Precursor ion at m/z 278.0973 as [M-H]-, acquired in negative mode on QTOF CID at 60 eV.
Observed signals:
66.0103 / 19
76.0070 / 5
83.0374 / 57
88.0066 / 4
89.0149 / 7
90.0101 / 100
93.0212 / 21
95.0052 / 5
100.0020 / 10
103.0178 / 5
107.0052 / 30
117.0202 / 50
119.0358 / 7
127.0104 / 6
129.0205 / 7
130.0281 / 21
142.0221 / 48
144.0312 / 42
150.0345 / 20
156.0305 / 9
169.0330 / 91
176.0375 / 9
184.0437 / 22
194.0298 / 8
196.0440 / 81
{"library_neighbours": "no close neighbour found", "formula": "C11H11F2N7", "precursor_ion": "C11H10F2N7-", "fragments": "196.0440 C7H4F2N5-, 169.0330 C6H3F2N4-, 117.0202 C5HN4-", "groups": "pyrazole, pyrimidine", "smiles": "FC(F)c1cc(NCCc2cc[nH]n2)n2ncnc2n1"}
